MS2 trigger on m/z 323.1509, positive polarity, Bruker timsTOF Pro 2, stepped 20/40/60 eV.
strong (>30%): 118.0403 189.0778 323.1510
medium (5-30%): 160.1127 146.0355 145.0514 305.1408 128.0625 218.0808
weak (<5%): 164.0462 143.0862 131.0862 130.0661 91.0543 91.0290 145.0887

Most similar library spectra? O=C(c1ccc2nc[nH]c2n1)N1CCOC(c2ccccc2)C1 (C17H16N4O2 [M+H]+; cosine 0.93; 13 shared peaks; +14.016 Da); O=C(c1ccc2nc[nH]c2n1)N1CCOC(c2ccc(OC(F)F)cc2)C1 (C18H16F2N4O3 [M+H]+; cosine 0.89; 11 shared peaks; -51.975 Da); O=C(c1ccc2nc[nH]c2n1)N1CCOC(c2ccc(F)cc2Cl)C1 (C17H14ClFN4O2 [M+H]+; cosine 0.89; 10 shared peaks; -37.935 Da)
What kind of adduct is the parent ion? [M+H]+
Monoisotopic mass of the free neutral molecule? 322.1430
Possible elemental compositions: C18H18N4O2 (+2.0 ppm), C16H23N2O3P (-3.1 ppm), C17H23ClN2O2 (-3.7 ppm); 39 CHNOPSFCl formulas within 10 ppm
What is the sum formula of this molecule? C18H18N4O2
Which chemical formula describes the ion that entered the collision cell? C18H19N4O2+
Tentative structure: c12nc(C(=O)N3CCOC(c4ccccc4C)C3)ccc1nc[nH]2
